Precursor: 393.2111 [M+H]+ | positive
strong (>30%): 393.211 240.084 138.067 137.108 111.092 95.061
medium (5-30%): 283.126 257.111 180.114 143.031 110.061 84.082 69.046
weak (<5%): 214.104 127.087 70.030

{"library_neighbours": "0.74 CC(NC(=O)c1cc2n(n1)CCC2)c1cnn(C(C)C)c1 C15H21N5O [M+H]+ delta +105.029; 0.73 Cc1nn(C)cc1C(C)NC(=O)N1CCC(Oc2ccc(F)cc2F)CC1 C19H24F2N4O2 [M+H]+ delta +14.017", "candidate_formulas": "C20H26F2N4O2 (+3.7 ppm), C20H34F2OS2 (+4.9 ppm), C15H26F6N4O (+7.0 ppm); 73 CHNOPSFCl formulas within 10 ppm", "formula": "C20H26F2N4O2", "fragments": "283.126 C14H17F2N2O2+; 240.084 C12H12F2NO2+; 180.114 C9H14N3O+; 143.031 C7H5F2O+; 137.108 C8H13N2+; 111.092 C6H11N2+; 84.082 C5H10N+; 69.046 C3H5N2+", "groups": "urea, benzene ring, piperidine, pyrazole, aryl fluoride", "smiles": "CC(NC(=O)N1CCC(Oc2ccc(F)cc2F)CC1)c1cnn(C(C)C)c1", "instrument": "Bruker timsTOF Pro 2", "collision_energy": "stepped 20/40/60 eV", "ccs": "199.0"}
